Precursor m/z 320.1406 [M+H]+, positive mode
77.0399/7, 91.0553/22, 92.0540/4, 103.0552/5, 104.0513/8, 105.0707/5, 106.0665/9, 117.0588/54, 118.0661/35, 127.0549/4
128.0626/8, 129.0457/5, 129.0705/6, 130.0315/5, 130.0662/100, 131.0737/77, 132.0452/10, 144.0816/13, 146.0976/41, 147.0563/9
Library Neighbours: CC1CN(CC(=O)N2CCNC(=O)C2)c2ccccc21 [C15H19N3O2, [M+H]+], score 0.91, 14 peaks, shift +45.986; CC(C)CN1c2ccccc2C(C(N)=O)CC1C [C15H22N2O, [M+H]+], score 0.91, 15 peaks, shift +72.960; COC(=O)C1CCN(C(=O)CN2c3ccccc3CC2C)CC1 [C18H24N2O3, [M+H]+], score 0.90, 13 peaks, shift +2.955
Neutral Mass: 319.1321
Formula: C19H17N3O2
Fragments: 146.0976 C10H12N+; 131.0737 C9H9N+; 130.0662 C9H8N+; 118.0661 C8H8N+; 117.0588 C8H7N+
Smiles: CC1Cc2ccccc2N1C(=O)Cn1c(=O)cnc2ccccc21
Instrument: Bruker timsTOF Pro 2
Collision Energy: 60 eV
